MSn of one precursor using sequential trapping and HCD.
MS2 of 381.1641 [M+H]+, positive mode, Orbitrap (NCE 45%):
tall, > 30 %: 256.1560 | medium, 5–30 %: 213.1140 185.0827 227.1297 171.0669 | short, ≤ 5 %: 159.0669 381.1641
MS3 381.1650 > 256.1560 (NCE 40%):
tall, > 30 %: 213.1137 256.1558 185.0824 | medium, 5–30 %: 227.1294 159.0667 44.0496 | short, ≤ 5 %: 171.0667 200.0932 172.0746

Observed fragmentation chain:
C17H20F3N6O+ -(C3H2F3NO)-> C14H18N5+
- Which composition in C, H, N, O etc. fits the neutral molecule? C17H19F3N6O
- Structure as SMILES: CCC1CN(C(=O)NCC(F)(F)F)CC1c1cnc2cnc3[nH]ccc3n12
- Which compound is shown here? Upadacitinib
